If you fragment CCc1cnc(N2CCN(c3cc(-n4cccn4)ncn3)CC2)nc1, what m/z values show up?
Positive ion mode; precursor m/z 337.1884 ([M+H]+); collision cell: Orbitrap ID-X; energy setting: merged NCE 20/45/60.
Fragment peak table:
337.188 100
214.109 5
188.093 61
176.118 11
161.082 4
150.102 38
135.079 3
93.044 4
